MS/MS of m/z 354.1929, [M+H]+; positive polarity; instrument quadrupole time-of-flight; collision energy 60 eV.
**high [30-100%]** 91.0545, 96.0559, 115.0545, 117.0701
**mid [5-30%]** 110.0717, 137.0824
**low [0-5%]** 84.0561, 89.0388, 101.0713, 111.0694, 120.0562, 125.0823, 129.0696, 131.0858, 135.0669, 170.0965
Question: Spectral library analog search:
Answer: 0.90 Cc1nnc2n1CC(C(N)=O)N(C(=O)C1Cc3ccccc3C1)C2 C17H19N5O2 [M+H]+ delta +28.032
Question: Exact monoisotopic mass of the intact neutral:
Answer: 353.1852
Question: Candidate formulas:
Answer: C19H23N5O2 (+1.3 ppm), C12H28FN7S2 (+7.0 ppm), C17H22F3N5 (+8.2 ppm), C11H24FN7O5 (+9.4 ppm); 34 CHNOPSFCl formulas within 10 ppm
Question: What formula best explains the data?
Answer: C19H23N5O2
Question: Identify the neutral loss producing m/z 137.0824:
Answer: C13H15NO2
Question: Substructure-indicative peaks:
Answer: 91.0545 = benzyl/tropylium
Question: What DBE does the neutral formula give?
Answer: 11
Question: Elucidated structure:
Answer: CNC(=O)C1Cn2c(C)nnc2CN1C(=O)CCC=Cc1ccccc1
